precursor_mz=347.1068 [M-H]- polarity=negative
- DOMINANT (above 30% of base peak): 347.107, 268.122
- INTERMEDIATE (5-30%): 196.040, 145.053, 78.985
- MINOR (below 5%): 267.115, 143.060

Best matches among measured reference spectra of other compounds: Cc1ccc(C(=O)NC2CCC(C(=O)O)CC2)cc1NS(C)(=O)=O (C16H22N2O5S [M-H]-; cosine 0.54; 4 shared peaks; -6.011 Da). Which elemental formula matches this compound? C17H20N2O4S. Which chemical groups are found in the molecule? amide, aniline nitrogen, sulfonamide, benzene ring, furan. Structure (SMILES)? Cc1ccc(C(C)NC(=O)c2ccc3c(c2)CCN3S(C)(=O)=O)o1. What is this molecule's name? 1-methanesulfonyl-N-[1-(5-methylfuran-2-yl)ethyl]-2,3-dihydro-1H-indole-5-carboxamide. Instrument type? Bruker timsTOF Pro 2. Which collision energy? 20 eV. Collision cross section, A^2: 191.8.
